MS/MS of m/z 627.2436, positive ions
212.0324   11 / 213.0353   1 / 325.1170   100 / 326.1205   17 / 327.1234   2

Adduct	[2M+Na]+
Neutral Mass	302.1267
Formula	C16H18N2O4
Fragments	325.1170 C16H18N2NaO4+; 212.0324 C10H7NNaO3+
Groups	carboxylic acid; amide; benzene ring
Smiles	CC(C)(C)C(NC(=O)c1coc(-c2ccccc2)n1)C(=O)O
Instrument	Bruker timsTOF Pro 2
Collision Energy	20/40/60 eV combined
Ccs	253.8
